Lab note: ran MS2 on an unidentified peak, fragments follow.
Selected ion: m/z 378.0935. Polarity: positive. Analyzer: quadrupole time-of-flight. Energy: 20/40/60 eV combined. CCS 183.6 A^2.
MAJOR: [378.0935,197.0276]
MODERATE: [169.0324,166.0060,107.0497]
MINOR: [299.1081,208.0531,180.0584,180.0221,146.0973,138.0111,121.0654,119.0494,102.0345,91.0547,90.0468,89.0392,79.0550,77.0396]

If [M+H]+ is correct, the neutral compound is 378.0935 - 1.0073 = 377.0862 Da.
The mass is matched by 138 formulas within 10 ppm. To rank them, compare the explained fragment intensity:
C22H13F2NO3 -0.3 ppm, 100%
C12H11F4N7O3 +0.7 ppm, 100%
C17H19N3O3S2 -1.5 ppm, 100%
C19H20ClNO3S +2.6 ppm, 100%
Both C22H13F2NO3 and C19H20ClNO3S rationalize the MS/MS pattern to the same extent, and the correct formula is C19H20ClNO3S (+2.6 ppm, RDBE 10).
Key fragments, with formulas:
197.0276 C9H9O3S+, loss of C10H12ClN
169.0324 C8H9O2S+, loss of C11H12ClNO
166.0060 C8H5ClNO+, loss of C11H16O2S
90.0468 C7H6+, loss of C12H15ClNO3S
77.0396 C6H5+, loss of C13H16ClNO3S; phenyl
Parts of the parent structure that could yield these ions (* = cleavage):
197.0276 *C(=O)c1cc(S(C)(=O)=O)ccc1C
169.0324 *c1cc(S(C)(=O)=O)ccc1C
90.0468 *c1ccc(C)c(*)c1
So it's Cc1ccc(S(C)(=O)=O)cc1C(=O)N1CCCCc2cc(Cl)ccc21, which fits C19H20ClNO3S.
